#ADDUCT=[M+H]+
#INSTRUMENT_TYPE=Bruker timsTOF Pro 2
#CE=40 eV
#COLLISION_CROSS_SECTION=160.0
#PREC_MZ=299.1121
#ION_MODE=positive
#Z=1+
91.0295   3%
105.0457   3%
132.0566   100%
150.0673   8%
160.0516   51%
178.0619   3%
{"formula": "C13H13F3N4O", "precursor_ion": "C13H14F3N4O+", "fragments": "160.0516 C8H6N3O+", "smiles": "CN(C(=O)c1ccnc2c1ncn2C)C1(C(F)(F)F)CC1"}
